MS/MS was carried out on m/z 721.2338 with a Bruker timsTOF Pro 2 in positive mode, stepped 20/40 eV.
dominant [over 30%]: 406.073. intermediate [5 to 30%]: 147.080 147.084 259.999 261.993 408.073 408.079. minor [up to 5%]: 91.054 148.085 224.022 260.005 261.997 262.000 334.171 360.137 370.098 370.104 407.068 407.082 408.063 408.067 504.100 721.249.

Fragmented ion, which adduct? [2M+Na]+. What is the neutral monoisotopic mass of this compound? 349.1209. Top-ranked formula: C15H19N5O3S. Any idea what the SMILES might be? CS(=O)(=O)N1CCCC1C(=O)NCc1ccnc(-n2cccn2)c1.
